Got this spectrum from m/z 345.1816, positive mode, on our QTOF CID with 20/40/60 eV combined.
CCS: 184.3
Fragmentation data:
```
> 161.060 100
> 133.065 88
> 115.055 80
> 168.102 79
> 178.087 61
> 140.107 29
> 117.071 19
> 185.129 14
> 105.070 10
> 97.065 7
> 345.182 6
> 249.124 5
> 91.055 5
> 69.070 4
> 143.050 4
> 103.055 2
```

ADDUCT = [M+H]+
NEUTRAL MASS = 344.1736
PRECURSOR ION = C19H25N2O4+
FRAGMENTS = 161.060 C10H9O2+, 133.065 C9H9O+, 115.055 C9H7+
DIAGNOSTIC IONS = 91.055 = benzyl/tropylium
FORMULA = C19H24N2O4
RDBE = 9
GROUPS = carboxylic acid; amide; benzene ring
SMILES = C1(C(=O)O)CC(NC(=O)C(C)NC(=O)C2CCCC2)c2ccccc21
